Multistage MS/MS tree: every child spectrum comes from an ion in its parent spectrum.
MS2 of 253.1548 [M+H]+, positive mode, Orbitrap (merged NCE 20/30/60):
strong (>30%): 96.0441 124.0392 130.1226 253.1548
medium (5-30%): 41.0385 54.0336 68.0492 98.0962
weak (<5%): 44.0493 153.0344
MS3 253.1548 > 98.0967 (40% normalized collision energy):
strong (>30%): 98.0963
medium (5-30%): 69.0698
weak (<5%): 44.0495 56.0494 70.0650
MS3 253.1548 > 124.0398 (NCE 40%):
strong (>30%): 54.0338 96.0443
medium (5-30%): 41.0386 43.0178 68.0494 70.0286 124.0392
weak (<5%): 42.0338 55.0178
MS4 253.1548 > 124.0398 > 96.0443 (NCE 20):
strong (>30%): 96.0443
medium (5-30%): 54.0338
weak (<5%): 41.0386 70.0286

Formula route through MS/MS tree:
C13H21N2O3+ -(C7H9NO3)-> C6H12N+
C13H21N2O3+ -(C7H15NO)-> C6H6NO2+ -(CO)-> C5H6NO+
{"formula": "C13H20N2O3", "smiles": "c1conc1CCC(=O)N1CCC(COC)CC1"}
